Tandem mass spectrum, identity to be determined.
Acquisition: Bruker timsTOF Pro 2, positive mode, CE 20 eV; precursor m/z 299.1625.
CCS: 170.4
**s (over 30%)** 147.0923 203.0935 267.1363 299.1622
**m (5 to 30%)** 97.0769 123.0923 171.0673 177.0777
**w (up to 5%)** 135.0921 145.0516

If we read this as [M+H]+, the neutral should be 299.1625 - 1.0073 = 298.1552 Da.
There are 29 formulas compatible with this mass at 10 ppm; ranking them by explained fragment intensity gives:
C15H18N6O +3.4 ppm, 96%
C15H26N2S2 +5.0 ppm, 77%
C12H19FN6O2 -0.4 ppm, 62%
C13H23N4O2P -2.1 ppm, 62%
C12H22N6OS -7.9 ppm, 62%
No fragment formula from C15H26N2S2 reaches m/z 267.1363, yet C15H18N6O explains it as C14H15N6+.
We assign C15H18N6O, which fits the MS/MS peaks best (+3.4 ppm; RDBE = 10).
Reading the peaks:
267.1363 C14H15N6+, loss of methanol (CH4O)
203.0935 C10H11N4O+, loss of C5H8N2
177.0777 C8H9N4O+, loss of C7H10N2
171.0673 C9H7N4+, loss of C6H12N2O
147.0923 C9H11N2+, loss of C6H8N4O
135.0921 C8H11N2+, loss of C7H8N4O
123.0923 C7H11N2+, loss of C8H8N4O
97.0769 C5H9N2+, loss of C10H10N4O
Rough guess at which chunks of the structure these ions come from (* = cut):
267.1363 *C1CC(c2nc(C)c(C)[nH]2)N(c2nccc(C#N)n2)C1
203.0935 *C1CC(OC)CN1c1nccc(C#N)n1
177.0777 *C(CN(*)c1nccc(C#N)n1)OC
171.0673 *C1CC(*)N(c2nccc(C#N)n2)C1
Our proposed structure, COC1CC(c2nc(C)c(C)[nH]2)N(c2nccc(C#N)n2)C1, matches the formula C15H18N6O.
